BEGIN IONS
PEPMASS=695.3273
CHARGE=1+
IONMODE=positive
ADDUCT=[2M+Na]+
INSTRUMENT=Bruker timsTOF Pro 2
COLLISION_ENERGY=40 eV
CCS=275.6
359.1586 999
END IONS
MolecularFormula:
C17H24N2O5
